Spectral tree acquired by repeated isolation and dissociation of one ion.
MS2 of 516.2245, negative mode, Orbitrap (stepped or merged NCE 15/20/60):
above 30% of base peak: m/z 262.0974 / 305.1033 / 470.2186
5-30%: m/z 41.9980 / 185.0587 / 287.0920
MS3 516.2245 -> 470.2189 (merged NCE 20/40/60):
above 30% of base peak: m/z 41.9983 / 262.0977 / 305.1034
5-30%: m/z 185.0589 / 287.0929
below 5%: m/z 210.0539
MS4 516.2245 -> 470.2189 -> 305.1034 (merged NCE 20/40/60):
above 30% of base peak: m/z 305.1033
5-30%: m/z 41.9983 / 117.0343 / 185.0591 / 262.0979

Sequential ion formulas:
C28H30N5O5- -(CH2O2)-> C27H28N5O3- -(C10H15NO)-> C17H13N4O2-
Ion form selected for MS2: [M+HCOO]-. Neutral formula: C27H29N5O3. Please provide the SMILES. C=CC(=O)N1CCC(C2CCNc3c(C(N)=O)c(-c4ccc(Oc5ccccc5)cc4)nn32)CC1. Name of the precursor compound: Zanubrutinib.
